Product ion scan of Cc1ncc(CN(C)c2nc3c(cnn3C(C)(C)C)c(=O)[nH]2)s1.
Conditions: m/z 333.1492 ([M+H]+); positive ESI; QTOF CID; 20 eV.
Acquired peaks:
112.022=208 = C5H6NS+ / 166.073=84 = C6H8N5O+ / 178.073=227 = C7H8N5O+ / 202.072=80 = C9H8N5O+ / 234.136=972 = C11H16N5O+ / 258.135=431 / 277.087=701 = C11H13N6OS+ / 333.150=999 = C15H21N6OS+.
Ion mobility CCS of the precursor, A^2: 180.7
